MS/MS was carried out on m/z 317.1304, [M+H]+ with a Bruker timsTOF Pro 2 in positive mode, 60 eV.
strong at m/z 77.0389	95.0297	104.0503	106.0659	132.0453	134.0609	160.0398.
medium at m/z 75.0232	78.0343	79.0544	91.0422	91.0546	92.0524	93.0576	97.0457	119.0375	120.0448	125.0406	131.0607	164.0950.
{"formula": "C17H17FN2O3", "smiles": "CCNC(=O)c1cccc(NC(=O)COc2cccc(F)c2)c1"}
